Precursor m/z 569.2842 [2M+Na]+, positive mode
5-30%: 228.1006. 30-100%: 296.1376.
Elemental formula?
C15H19N3O2
Fragment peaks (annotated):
296.1376 C15H19N3NaO2+; 228.1006 C12H15NNaO2+
Which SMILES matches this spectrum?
c1ccn(CCC(=O)Nc2ccc(OC(C)C)cc2)n1
Which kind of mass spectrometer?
Bruker timsTOF Pro 2
Collision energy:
stepped 20/40/60 eV
Collision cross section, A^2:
236.9
